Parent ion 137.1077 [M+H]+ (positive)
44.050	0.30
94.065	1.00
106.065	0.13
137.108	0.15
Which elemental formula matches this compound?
C8H12N2
Compound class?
Organic nitrogen compounds > Organonitrogen compounds > Amines
Which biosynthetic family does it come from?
Alkaloids; Nicotinic acid alkaloids
Give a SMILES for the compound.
CNCCc1ccccn1
Name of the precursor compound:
betahistine
Producer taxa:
Caenorhabditis elegans
Which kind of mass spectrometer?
Orbitrap ID-X
Collision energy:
NCE 20%
